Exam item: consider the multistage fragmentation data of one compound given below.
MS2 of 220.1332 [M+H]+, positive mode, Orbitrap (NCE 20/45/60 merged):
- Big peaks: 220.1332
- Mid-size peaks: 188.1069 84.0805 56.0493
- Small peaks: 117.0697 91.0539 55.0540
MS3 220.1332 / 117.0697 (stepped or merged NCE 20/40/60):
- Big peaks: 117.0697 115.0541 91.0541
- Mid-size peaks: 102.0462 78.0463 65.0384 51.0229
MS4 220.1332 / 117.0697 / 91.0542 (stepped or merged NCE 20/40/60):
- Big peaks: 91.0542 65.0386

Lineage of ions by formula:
C13H18NO2+, minus C4H9NO2 gives C9H9+, minus C2H2 gives C7H7+
1. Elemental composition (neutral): C13H17NO2
2. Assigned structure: COC(=O)c1cccc(C2CCNCC2)c1
